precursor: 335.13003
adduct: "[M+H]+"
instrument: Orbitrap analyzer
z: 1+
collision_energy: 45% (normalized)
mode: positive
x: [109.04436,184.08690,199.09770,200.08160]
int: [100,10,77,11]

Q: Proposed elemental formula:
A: C19H15FN4O
Q: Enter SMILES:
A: Cn1nccc1-c1cccc(-c2noc(Cc3ccccc3F)n2)c1
Q: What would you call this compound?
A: 5-[(2-FLUOROPHENYL)METHYL]-3-[3-(1-METHYL-1H-PYRAZOL-5-YL)PHENYL]-1,2,4-OXADIAZOLE
